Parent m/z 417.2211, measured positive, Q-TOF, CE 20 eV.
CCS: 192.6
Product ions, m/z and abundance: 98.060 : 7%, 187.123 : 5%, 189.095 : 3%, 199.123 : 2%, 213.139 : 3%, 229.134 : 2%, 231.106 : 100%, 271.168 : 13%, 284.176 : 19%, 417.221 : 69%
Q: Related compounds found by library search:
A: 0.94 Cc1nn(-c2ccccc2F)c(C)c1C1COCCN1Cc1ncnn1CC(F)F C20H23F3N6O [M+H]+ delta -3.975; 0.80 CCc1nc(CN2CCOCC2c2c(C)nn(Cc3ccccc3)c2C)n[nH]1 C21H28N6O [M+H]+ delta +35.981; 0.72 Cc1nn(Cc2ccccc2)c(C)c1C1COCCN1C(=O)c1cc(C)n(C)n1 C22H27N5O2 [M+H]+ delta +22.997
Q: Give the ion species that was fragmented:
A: [M+H]+
Q: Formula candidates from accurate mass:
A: C21H26F2N6O (+0.5 ppm), C23H30ClFN4 (-1.2 ppm), C20H36N2O3S2 (-7.0 ppm), C28H32OS (-8.6 ppm); 102 CHNOPSFCl formulas within 10 ppm
Q: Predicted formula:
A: C21H26F2N6O
Q: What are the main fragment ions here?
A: 284.176 C17H22N3O+; 231.106 C9H13F2N4O+; 98.060 C5H8NO+
Q: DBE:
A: 11
Q: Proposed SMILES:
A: Cc1nn(Cc2ccccc2)c(C)c1C1COCCN1Cc1ncnn1CC(F)F
Q: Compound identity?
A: 3-(1-benzyl-3,5-dimethyl-1H-pyrazol-4-yl)-4-{[1-(2,2-difluoroethyl)-1H-1,2,4-triazol-5-yl]methyl}morpholine
